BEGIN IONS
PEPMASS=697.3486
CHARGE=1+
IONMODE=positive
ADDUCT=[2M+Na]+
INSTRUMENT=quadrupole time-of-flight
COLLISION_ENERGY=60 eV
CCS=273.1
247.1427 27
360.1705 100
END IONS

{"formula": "C17H24FN3O3", "smiles": "COC1CC(C(=O)N2CCC(Oc3ncccc3F)CC2)N(C)C1"}
